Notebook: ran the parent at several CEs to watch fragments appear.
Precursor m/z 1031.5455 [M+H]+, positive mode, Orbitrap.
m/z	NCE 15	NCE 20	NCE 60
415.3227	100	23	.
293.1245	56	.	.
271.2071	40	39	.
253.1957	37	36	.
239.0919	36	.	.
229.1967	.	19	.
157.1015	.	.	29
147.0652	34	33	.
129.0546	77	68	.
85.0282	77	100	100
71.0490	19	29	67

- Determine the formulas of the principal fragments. 147.0652 C6H11O4+; 129.0546 C6H9O3+; 85.0282 C4H5O2+; 71.0490 C4H7O+
- Best-fit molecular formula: C51H82O21
- Any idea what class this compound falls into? Steroidal glycosides
- Biosynthesis-based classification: Terpenoids / Steroids / Furostane steroids
- Top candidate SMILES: CC1=C(CCC(C)COC2OC(CO)C(O)C(O)C2O)OC2CC3C4CC=C5CC(OC6OC(CO)C(OC7OC(C)C(O)C(O)C7O)C(O)C6OC6OC(C)C(O)C(O)C6O)CCC5(C)C4CCC3(C)C12
- Structure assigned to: Pseudoprotodioscin
